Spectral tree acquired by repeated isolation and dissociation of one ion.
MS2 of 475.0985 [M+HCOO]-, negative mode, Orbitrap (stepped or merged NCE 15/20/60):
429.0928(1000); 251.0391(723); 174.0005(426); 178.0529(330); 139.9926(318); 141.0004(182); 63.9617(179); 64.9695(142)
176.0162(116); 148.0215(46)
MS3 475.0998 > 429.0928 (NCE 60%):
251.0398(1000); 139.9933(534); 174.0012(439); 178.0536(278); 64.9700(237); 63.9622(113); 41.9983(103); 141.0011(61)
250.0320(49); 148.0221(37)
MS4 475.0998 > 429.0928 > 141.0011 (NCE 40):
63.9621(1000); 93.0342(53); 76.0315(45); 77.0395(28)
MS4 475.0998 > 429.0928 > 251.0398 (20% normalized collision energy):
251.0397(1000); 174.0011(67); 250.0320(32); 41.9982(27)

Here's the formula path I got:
C22H23N2O6S2- -(CH2O2)-> C21H21N2O4S2- -(C15H16N2O2S)-> C6H5O2S-
C22H23N2O6S2- -(CH2O2)-> C21H21N2O4S2- -(C9H10N2S)-> C12H11O4S-
{"formula": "C21H22N2O4S2", "class": "Benzene and substituted derivatives / Benzenesulfonamides", "smiles": "C1COC(CN(C)S(=O)(=O)c2ccc(C(=O)Nc3ccc4sccc4c3)cc2)C1"}
